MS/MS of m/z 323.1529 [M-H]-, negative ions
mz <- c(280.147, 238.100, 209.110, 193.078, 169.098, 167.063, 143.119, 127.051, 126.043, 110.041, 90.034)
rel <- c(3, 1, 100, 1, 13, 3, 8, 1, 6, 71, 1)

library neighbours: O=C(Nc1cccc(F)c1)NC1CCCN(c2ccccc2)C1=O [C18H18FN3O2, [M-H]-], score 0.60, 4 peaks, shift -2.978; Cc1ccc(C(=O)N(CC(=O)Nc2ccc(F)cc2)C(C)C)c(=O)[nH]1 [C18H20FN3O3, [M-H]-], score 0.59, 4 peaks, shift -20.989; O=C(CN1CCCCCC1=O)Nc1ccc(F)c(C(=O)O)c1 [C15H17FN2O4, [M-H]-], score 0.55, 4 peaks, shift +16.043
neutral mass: 324.1598
candidate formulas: C15H21FN4O3 (+1.3 ppm), C12H26Cl2N6 (+1.8 ppm), C15H29FO2S2 (+2.7 ppm), C16H30Cl2O2 (-6.5 ppm), C15H26F2O3S (+9.6 ppm); 33 CHNOPSFCl formulas within 10 ppm
formula: C15H21FN4O3
fragments: 209.110 C11H14FN2O-; 169.098 C8H13N2O2-; 110.041 C6H5FN-
name: 2-(carbamoylamino)-N-{[(4-fluorophenyl)carbamoyl]methyl}-N-(propan-2-yl)propanamide
smiles: CC(NC(N)=O)C(=O)N(CC(=O)Nc1ccc(F)cc1)C(C)C
instrument: Bruker timsTOF Pro 2
collision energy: 40 eV
ccs: 174.8
